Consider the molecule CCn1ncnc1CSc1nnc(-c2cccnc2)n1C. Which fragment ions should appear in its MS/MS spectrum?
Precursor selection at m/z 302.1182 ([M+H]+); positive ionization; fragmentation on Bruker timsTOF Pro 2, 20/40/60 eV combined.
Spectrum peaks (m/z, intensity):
│ mz │ norm. int. │
│ 161.083 │ 100 │
│ 302.119 │ 83 │
│ 142.044 │ 31 │
│ 110.072 │ 25 │
│ 114.013 │ 22 │
│ 82.041 │ 13 │
│ 269.139 │ 5 │
│ 120.057 │ 4 │
│ 105.045 │ 3 │
│ 78.035 │ 3 │
│ 191.039 │ 2 │
│ 70.041 │ 2 │
